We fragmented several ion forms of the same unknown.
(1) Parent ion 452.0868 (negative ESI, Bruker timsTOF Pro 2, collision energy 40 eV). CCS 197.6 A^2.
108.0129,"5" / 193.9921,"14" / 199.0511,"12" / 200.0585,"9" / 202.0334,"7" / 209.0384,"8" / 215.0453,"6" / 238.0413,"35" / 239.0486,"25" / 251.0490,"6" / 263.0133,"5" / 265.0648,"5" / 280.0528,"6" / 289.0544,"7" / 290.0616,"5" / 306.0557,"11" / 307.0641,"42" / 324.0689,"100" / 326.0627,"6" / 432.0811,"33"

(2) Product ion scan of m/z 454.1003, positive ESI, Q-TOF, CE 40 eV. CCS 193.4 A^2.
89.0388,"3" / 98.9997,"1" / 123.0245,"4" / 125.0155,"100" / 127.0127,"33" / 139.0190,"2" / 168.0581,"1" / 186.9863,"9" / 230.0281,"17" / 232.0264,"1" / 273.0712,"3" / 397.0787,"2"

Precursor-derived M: 453.0941 from 452.0868 as [M-H]-; 453.0930 from 454.1003 as [M+H]+.
{"formula": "C20H21ClFN3O4S", "fragments": "from the [M-H]- precursor, 432.0811 C20H19ClN3O4S-; 307.0641 C18H12ClN2O-; 306.0557 C13H12N3O4S-; 199.0511 C11H7N2O2-; 193.9921 C8H4NO3S-", "name": "3-{4-[(3-chlorophenyl)methyl]-3-oxopiperazine-1-carbonyl}-N-ethyl-4-fluorobenzene-1-sulfonamide", "smiles": "C(C)NS(=O)(=O)c1ccc(F)c(C(=O)N2CCN(Cc3cccc(Cl)c3)C(=O)C2)c1"}
